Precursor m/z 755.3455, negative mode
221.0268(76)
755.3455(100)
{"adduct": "[M-H]-", "formula": "C42H52N4O7S", "class": "Organic acids and derivatives > Peptidomimetics > Hybrid peptides", "smiles": "COc1ccc2cc(S(=O)(=O)NC(CC(=O)NC(Cc3ccc(CN4C(C)CCCC4C)cc3)C(=O)N(C)C(C)C)c3ccc4c(c3)OCO4)ccc2c1", "instrument": "Orbitrap ID-X", "collision_energy": "NCE 20%"}
